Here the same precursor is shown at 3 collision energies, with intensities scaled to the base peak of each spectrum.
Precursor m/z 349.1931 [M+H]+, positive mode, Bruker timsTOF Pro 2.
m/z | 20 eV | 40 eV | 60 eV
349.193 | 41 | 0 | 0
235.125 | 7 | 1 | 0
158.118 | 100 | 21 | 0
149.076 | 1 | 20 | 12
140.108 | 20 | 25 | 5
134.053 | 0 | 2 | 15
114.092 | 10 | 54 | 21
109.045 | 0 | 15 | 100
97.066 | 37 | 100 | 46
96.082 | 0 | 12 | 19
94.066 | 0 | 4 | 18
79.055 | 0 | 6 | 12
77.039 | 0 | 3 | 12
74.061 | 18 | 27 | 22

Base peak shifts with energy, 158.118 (C8H16NO2+) first, then 109.045 (C7H6F+) at the top of the ramp.
Which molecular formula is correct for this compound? C19H25FN2O3. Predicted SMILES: CC1OCCC12CN(C(=O)NC1CC(c3cccc(F)c3)C1)CCO2.
